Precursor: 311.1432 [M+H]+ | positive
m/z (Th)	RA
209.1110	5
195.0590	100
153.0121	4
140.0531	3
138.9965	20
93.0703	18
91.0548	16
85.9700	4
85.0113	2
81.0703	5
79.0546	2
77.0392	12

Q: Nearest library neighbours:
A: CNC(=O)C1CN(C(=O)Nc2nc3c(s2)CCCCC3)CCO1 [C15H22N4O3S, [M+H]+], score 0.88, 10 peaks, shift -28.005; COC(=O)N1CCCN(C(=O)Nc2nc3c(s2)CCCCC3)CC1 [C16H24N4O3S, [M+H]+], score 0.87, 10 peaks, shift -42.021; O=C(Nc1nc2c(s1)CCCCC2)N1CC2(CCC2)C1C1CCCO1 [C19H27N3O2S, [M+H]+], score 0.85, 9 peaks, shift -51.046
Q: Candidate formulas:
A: C15H22N2O3S (+2.6 ppm), C10H23ClN6OS (+5.4 ppm), C13H19FN6S (-5.4 ppm); 36 CHNOPSFCl formulas within 10 ppm
Q: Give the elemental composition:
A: C15H22N2O3S
Q: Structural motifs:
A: ester, amide, thiazole
Q: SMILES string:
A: CCOC(=O)C(C)(C)C(=O)Nc1nc2c(s1)CCCCC2
Q: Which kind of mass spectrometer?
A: Bruker timsTOF Pro 2
Q: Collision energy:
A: 60 eV
